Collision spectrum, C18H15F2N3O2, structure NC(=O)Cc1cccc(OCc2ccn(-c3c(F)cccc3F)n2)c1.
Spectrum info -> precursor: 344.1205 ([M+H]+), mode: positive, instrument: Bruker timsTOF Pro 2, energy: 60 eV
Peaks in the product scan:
+ 0-5%: 139.036; 95.030; 119.030; 114.028; 133.032
++ 5-30%: 166.047; 148.031; 173.052; 126.032; 113.020 [C6H3F2+]; 91.055 [C7H7+]; 146.041; 164.035; 100.019; 152.032; 147.037
+++ 30-100%: 153.039; 140.031; 193.058 [C10H7F2N2+]; 120.025
CCS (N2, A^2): 170.6
